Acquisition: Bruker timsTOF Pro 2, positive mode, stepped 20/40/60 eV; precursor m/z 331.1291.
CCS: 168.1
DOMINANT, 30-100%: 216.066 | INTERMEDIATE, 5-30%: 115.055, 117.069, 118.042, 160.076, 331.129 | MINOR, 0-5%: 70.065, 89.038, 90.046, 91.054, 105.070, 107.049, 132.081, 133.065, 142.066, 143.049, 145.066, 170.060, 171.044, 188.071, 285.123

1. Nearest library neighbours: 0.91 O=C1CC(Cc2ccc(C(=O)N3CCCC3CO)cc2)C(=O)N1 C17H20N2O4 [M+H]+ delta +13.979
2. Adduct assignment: [M+H]+
3. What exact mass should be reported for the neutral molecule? 330.1216
4. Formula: C17H18N2O5
5. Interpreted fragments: 216.066 C12H10NO3+; 160.076 C10H10NO+; 143.049 C10H7O+; 132.081 C9H10N+; 118.042 C8H6O+; 117.069 C9H9+; 115.055 C9H7+; 90.046 C7H6+
6. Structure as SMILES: O=C1CC(Cc2ccc(C(=O)N3CCCC3C(=O)O)cc2)C(=O)N1
7. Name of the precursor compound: 1-{4-[(2,5-dioxopyrrolidin-3-yl)methyl]benzoyl}pyrrolidine-2-carboxylic acid
